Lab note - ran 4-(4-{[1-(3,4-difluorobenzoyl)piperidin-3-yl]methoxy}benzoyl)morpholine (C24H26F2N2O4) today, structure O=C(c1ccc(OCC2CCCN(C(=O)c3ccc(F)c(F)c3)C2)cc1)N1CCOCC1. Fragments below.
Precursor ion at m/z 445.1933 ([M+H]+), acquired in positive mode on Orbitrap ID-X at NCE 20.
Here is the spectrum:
1) (238.1038,1.00) C13H14F2NO+
2) (358.1254,0.15) C20H18F2NO3+
3) (376.1355,0.45)
4) (445.1938,0.15) C24H27F2N2O4+
